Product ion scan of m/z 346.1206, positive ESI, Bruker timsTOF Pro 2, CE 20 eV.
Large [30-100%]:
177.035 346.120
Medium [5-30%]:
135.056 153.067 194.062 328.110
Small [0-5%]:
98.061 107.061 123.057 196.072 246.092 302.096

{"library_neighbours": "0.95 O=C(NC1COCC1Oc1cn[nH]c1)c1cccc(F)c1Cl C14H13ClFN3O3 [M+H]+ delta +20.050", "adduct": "[M+H]+", "neutral_mass": "345.1125", "candidate_formulas": "C11H22Cl2FN5O2 (-0.4 ppm), C17H16FN3O4 (+2.4 ppm), C11H17FN7O3P (+5.4 ppm); 75 CHNOPSFCl formulas within 10 ppm", "formula": "C17H16FN3O4", "fragments": "328.110 C17H15FN3O3+, 194.062 C10H9FNO2+, 177.035 C10H6FO2+, 107.061 C6H7N2+, 98.061 C5H8NO+", "name": "5-fluoro-3-methyl-N-[(3S,4S)-4-(1H-pyrazol-4-yloxy)oxolan-3-yl]-1-benzofuran-2-carboxamide", "smiles": "Cc1c(C(=O)NC2COCC2Oc2cn[nH]c2)oc2ccc(F)cc12"}
